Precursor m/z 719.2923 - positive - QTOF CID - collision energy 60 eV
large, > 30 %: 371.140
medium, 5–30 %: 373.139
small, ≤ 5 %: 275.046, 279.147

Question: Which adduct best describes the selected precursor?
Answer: [2M+Na]+
Question: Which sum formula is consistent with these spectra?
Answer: C18H24N2O3S
Question: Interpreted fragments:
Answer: 371.140 C18H24N2NaO3S+; 279.147 C16H20N2NaO+
Question: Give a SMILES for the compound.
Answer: Cc1ccc(NC(=O)CC2=CCCCC2)cc1N1CCCS1(=O)=O
